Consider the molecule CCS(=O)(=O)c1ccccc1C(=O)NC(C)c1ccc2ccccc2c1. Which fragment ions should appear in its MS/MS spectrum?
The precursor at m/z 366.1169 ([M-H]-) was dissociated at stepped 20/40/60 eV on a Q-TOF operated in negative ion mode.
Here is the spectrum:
30-100%: [63.964 [O2S-] 93.002 [C2H5O2S-] 141.002 [C6H5O2S-] 169.033 [C8H9O2S-] 366.117 [C21H20NO3S-]]
5-30%: [195.011 [C9H7O3S-] 274.125]
0-5%: [77.041 [C6H5-] 196.077 [C13H10NO-]]
